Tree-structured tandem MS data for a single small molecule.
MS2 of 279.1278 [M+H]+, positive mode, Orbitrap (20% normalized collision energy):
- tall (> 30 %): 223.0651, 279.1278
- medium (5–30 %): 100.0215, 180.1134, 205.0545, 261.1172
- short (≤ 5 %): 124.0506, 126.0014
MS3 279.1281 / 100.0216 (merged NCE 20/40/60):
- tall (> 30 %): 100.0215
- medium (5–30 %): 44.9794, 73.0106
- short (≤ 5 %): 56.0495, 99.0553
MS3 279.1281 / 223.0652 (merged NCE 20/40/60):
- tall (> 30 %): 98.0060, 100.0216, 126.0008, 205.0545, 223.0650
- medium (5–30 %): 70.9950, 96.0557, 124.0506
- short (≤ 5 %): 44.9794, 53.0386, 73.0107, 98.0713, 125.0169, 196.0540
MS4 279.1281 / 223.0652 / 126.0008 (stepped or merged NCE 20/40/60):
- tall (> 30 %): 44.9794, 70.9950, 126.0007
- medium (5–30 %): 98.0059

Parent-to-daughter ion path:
C13H19N4OS+, minus C9H13N3O gives C4H6NS+
C13H19N4OS+, minus C4H8 gives C9H11N4OS+, minus C4H7N3 gives C5H4NOS+
1. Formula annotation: C13H18N4OS
2. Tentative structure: CCC(C)n1nc(NC(=O)c2scnc2C)cc1C
